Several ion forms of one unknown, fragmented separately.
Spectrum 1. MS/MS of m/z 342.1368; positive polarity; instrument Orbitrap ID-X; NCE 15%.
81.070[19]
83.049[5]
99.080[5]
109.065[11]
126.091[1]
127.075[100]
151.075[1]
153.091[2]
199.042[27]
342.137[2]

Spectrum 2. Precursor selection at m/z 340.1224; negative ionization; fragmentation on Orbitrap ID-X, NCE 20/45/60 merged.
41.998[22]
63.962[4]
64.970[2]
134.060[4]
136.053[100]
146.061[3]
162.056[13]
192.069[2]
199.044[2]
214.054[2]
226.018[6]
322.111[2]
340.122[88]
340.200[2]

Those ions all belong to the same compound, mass 341.1295 from 342.1368 as [M+H]+; 341.1297 from 340.1224 as [M-H]-.
formula: C16H23NO5S
fragments: from the [M-H]- precursor, 226.018 C9H8NO4S-, 63.962 O2S-, 41.998 CNO-
smiles: COc1ccc(S(=O)(=O)NC(=O)C2CCCOCC2)c(C)c1C
